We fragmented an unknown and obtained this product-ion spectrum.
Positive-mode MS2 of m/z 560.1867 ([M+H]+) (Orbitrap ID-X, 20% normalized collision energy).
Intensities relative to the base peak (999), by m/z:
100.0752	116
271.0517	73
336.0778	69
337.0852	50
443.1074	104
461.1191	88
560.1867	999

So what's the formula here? C30H27ClFN5O3
Identify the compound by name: Epertinib
Annotation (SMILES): CC#CC(=NOCC1COCCN1)c1ccc2ncnc(Nc3ccc(OCc4cccc(F)c4)c(Cl)c3)c2c1
